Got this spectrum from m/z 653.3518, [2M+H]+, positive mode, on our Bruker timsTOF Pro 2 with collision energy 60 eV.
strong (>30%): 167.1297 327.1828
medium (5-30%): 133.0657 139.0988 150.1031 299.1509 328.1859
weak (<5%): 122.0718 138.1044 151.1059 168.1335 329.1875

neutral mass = 326.1743
precursor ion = C36H45N8O4+
fragments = 327.1828 C18H23N4O2+, 299.1509 C16H19N4O2+, 167.1297 C8H15N4+, 150.1031 C8H12N3+, 133.0657 C9H9O+
formula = C18H22N4O2
rdbe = 10
groups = amide, benzene ring
smiles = Cn1c(CNC(=O)Cc2ccc3c(c2)CCO3)nnc1C1CCC1
name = N-[(5-cyclobutyl-4-methyl-4H-1,2,4-triazol-3-yl)methyl]-2-(2,3-dihydro-1-benzofuran-5-yl)acetamide
